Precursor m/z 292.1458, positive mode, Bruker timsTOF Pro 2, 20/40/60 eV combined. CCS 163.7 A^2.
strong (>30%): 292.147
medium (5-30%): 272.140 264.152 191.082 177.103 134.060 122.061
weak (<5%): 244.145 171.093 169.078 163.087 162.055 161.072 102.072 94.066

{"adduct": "[M+H]+", "candidate_formulas": "C15H18FN3O2 (+0.8 ppm), C16H22NO2P (-1.0 ppm), C10H18F5N3O (+5.2 ppm); 19 CHNOPSFCl formulas within 10 ppm", "formula": "C15H18FN3O2", "neutral_losses": "FH (hydrogen fluoride) to 272.140; CO (carbon monoxide) to 264.152", "smiles": "C(=O)(c1cc2nc(C)ccc2o1)N1CC(F)CC1CNC", "name": "{[(2S,4S)-4-fluoro-1-{5-methylfuro[3,2-b]pyridine-2-carbonyl}pyrrolidin-2-yl]methyl}(methyl)amine"}
